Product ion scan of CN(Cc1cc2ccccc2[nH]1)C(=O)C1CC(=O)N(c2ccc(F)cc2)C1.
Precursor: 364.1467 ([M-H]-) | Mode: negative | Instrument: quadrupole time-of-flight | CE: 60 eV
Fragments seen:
84.043; 0.28
110.040; 0.28 = C6H5FN-
112.040; 1.00 = C5H6NO2-
116.050; 0.06 = C8H6N-
194.058; 0.06
210.079; 0.06 = C13H10N2O-
Ion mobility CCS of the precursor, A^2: 209.0
